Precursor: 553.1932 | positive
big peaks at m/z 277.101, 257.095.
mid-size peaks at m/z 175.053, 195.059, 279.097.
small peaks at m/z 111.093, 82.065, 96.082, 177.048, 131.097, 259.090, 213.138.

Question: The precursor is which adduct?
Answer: [2M+H]+
Question: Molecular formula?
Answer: C11H17FN2O3S
Question: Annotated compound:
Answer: 6-fluoro-6-methyl-1-[(5-methylfuran-2-yl)sulfonyl]-1,4-diazepane
Question: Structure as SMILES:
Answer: Cc1ccc(S(=O)(=O)N2CCNCC(C)(F)C2)o1
Question: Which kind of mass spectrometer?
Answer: Bruker timsTOF Pro 2
Question: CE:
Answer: stepped 20/40/60 eV
Question: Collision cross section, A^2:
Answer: 221.0
